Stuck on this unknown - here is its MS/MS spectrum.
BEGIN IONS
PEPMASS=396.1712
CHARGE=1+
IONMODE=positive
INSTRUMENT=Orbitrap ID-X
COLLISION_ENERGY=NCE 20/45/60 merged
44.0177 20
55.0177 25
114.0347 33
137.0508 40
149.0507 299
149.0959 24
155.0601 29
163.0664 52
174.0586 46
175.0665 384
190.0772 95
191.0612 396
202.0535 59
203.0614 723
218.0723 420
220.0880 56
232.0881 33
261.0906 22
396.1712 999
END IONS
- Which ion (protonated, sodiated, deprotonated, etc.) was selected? [M+H]+
- Assign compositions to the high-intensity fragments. 218.0723 C11H9FN3O+, 203.0614 C11H8FN2O+, 191.0612 C10H8FN2O+, 175.0665 C10H8FN2+, 149.0507 C8H6FN2+
- Identify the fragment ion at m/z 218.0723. C11H9FN3O+
- Formula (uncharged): C22H22FN3O3
- Translate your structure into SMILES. CC(C)c1ccc(OCC(=O)N2CCc3nc4ccc(F)cn4c(=O)c3C2)cc1
